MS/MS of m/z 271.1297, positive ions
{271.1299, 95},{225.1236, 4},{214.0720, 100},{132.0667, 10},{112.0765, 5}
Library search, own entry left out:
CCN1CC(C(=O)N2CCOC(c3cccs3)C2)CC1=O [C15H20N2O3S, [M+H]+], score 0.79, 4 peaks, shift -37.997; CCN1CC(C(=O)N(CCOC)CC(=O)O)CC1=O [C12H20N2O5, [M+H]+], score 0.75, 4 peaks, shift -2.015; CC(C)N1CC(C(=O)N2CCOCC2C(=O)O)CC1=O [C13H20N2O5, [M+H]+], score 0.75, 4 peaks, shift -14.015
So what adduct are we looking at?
[M+H]+
What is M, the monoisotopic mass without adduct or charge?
270.1216
Possible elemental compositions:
C9H19FN2O6 (-1.1 ppm), C11H24FO2PS (+2.1 ppm), C12H18N2O5 (+3.2 ppm), C7H19ClN6O3 (+6.3 ppm); 22 CHNOPSFCl formulas within 10 ppm
Molecular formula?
C12H18N2O5
Major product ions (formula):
214.0720 C9H12NO5+, 132.0667 C5H10NO3+, 112.0765 C6H10NO+
How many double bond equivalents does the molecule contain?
5
Proposed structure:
C1COC(C(=O)O)CN1C(=O)C1CC(=O)N(CC)C1
Which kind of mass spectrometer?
Bruker timsTOF Pro 2
CE:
20 eV
Collision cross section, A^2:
160.3
